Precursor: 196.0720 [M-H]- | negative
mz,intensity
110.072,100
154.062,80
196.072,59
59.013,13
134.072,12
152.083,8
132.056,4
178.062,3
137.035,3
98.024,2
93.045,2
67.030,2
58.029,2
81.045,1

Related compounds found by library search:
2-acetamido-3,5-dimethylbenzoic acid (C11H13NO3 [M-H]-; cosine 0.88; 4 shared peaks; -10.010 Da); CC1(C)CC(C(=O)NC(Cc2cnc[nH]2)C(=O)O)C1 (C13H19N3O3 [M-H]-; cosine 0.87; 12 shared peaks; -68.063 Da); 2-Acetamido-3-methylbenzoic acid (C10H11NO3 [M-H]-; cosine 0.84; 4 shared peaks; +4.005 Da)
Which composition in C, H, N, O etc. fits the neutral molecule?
C8H11N3O3
State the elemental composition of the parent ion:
C8H10N3O3-
Major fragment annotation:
154.062 C6H8N3O2-; 152.083 C7H10N3O-; 134.072 C7H8N3-; 110.072 C5H8N3-; 59.013 C2H3O2-
Which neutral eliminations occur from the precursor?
C2H2O (ketene) to 154.062; CO2 (carbon dioxide) to 152.083
Identify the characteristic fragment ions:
59.013 = acetate or sugar cross-ring ion
Name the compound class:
Amino acids, peptides, and analogues
NP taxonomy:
Amino acids and Peptides; Small peptides; Dipeptides
Known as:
N-Acetyl-L-histidine
Enter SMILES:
CC(=O)NC(Cc1cnc[nH]1)C(=O)O
Instrument:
Orbitrap ID-X
Energy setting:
NCE 20
